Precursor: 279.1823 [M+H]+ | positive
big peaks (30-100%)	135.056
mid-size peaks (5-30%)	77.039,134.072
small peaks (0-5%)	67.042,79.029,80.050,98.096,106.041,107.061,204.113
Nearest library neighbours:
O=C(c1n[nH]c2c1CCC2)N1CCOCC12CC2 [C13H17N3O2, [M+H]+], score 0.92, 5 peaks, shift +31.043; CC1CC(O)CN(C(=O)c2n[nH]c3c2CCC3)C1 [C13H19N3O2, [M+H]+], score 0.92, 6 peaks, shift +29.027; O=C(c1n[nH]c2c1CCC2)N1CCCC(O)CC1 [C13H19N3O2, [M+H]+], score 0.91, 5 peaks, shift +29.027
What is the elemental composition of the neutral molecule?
C14H22N4O2
IHD?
6
Structure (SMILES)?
CC(O)CN1CCN(C(=O)c2n[nH]c3c2CCC3)CC1
Instrument:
Bruker timsTOF Pro 2
CE:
60 eV
Collision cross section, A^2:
171.0
